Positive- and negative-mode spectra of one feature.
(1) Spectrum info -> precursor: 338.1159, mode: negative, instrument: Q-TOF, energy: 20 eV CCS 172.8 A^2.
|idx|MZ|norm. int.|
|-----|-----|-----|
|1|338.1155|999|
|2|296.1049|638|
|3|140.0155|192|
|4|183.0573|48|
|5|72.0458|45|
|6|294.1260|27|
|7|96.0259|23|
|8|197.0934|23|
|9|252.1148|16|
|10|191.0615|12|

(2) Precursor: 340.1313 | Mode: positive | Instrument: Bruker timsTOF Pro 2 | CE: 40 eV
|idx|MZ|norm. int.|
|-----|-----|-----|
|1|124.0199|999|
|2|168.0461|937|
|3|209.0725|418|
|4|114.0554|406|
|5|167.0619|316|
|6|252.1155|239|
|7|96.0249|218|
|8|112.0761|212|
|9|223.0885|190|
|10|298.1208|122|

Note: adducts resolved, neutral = 339.1232 from 338.1159 as [M-H]-; 339.1240 from 340.1313 as [M+H]+.
What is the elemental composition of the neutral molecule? C15H18FN3O5
What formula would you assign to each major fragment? from the [M-H]- precursor, 296.1049 C13H15FN3O4-; 183.0573 C8H8FN2O2-; 72.0458 C3H6NO-
Best-matching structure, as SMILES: CC(=O)N(CC(=O)O)CC1CN(C(=O)c2cncc(F)c2)CCO1
